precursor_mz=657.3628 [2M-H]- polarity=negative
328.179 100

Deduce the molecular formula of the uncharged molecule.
C17H23N5O2
Elemental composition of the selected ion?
C34H45N10O4-
Note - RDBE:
9
In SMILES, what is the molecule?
CC(NC(=O)NC(C)c1nnc2n1CCCC2)c1cccc(O)c1
Instrument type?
Bruker timsTOF Pro 2
Energy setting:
40 eV
CCS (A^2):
237.6
